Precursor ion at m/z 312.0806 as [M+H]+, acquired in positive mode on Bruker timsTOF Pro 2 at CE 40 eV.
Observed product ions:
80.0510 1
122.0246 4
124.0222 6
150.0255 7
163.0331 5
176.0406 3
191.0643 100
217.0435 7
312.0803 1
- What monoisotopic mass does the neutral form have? 311.0728
- What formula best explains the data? C16H13N3O2S
- What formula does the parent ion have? C16H14N3O2S+
- Mass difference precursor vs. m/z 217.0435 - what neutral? C5H5NO
- SMILES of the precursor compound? O=C(Nc1ccc2nc(C3CC3)sc2c1)c1cccnc1O
